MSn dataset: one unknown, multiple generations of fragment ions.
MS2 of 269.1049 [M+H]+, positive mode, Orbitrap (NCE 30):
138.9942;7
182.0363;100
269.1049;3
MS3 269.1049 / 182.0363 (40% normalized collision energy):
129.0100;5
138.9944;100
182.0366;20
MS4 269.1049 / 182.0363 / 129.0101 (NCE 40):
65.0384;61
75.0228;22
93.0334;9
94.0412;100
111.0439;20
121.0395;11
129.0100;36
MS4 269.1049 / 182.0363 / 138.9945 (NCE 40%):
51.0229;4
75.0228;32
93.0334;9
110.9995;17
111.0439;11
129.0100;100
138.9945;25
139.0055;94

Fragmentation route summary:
C13H18ClN2O2+, minus C4H9NO gives C9H9ClNO+, minus C3H3N gives C6H6ClO+
C13H18ClN2O2+, minus C4H9NO gives C9H9ClNO+, minus C2H5N gives C7H4ClO+
Question: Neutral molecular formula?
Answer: C13H17ClN2O2
Question: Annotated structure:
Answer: O=C(NCCN1CCOCC1)c1ccc(Cl)cc1
Question: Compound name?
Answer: moclobemide
